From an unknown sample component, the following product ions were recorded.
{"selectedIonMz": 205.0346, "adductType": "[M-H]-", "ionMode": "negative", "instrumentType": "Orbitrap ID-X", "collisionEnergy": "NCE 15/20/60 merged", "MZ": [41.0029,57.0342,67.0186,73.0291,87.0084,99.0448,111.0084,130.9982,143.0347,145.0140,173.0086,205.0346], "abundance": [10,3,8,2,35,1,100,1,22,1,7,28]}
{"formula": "C7H10O7", "class": "Tricarboxylic acids and derivatives", "smiles": "COC(=O)C(O)(CC(=O)O)CC(=O)O", "name": "3-Hydroxy-3-(methoxycarbonyl)pentanedioic acid", "reported_from": "Citrus trifoliata"}
